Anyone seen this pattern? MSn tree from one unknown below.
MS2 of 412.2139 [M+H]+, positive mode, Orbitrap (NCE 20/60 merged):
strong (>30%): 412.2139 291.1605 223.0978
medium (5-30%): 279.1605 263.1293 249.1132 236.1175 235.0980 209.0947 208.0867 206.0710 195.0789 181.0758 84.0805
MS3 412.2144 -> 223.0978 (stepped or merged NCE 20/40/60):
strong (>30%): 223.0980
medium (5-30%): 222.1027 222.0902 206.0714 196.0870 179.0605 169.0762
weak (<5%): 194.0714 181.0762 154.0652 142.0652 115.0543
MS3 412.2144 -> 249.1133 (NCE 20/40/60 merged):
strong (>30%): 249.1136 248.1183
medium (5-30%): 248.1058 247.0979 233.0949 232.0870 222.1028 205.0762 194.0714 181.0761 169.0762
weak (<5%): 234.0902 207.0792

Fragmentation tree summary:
C25H26N5O+ -(C12H15NO)-> C13H11N4+
C25H26N5O+ -(C10H13NO)-> C15H13N4+
Candidate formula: C25H25N5O. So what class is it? Substituted pyrroles. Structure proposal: O=C(Cn1cc(-c2ccccc2)c2ncnc(N3CCCCC3)c21)Nc1ccccc1. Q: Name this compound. N-PHENYL-2-[7-PHENYL-4-(PIPERIDIN-1-YL)-5H-PYRROLO[3,2-D]PYRIMIDIN-5-YL]ACETAMIDE.
